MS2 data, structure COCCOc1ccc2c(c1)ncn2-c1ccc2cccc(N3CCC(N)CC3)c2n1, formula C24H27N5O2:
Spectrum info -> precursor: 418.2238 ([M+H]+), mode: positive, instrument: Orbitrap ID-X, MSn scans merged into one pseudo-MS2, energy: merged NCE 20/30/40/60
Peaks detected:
55.0541 (6, C4H7+), 59.0490 (26, C3H7O+), 119.0603 (3, C7H7N2+), 155.0604 (11, C10H7N2+), 169.0635 (3), 181.0764 (3, C12H9N2+), 193.0763 (4, C13H9N2+), 197.0712 (7), 209.1077 (4, C14H13N2+), 216.0686 (3), 261.0905 (10), 287.0941 (9, C17H11N4O+), 288.1020 (6), 289.1096 (33, C17H13N4O+), 301.1096 (10, C18H13N4O+), 315.1251 (11, C19H15N4O+), 345.1359 (3, C20H17N4O2+), 347.1503 (100, C20H19N4O2+), 401.1975 (34, C24H25N4O2+), 418.2238 (33, C24H28N5O2+)
